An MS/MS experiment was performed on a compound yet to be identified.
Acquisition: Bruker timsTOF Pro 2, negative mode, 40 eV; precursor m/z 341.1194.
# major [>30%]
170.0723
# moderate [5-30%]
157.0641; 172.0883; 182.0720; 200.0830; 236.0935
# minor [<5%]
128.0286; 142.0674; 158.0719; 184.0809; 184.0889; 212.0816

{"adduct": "[M-H]-", "formula": "C16H18N6OS", "smiles": "CCc1nsc(N2CC(O)CC2c2n[nH]c(-c3ccccc3)n2)n1"}
